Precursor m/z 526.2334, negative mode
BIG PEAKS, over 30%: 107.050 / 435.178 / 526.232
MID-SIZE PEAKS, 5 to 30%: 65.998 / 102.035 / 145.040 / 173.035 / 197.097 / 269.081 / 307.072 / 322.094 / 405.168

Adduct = [M-H]-
Candidate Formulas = C24H35F6N3OS (+0.3 ppm), C24H30FN9O4 (+0.4 ppm), C27H29N9O3 (+2.5 ppm), C31H33N3O5 (-2.6 ppm); 143 CHNOPSFCl formulas within 5 ppm
Formula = C31H33N3O5
Smiles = Cc1cc(C(O)=C2C(=O)C(=O)N(CCCN3CCOCC3)C2c2ccncc2)ccc1OCc1ccccc1
Instrument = Orbitrap ID-X
Collision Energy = NCE 20/30/60 merged
